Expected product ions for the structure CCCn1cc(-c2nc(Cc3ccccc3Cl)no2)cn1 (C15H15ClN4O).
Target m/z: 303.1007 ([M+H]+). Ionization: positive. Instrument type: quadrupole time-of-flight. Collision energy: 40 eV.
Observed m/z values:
89.039 = 0.061 [C7H5+] / 95.024 = 1.000 / 99.000 = 0.022 / 125.015 = 0.814 [C7H6Cl+] / 137.071 = 0.390
Ion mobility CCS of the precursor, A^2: 170.1
